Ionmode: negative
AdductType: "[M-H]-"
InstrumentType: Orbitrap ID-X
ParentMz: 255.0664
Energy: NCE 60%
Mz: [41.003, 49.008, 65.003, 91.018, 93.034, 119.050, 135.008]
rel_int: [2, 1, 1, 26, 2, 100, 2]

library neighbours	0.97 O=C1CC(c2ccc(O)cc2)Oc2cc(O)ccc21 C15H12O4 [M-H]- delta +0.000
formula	C15H12O4
precursor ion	C15H11O4-
np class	Shikimates and Phenylpropanoids / Flavonoids / Chalcones
name	isoliquiritigenin
smiles	O=C(C=Cc1ccc(O)cc1)c1ccc(O)cc1O
reported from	Glycyrrhiza uralensis, Glycyrrhiza glabra, Glycyrrhiza inflata and 49 more
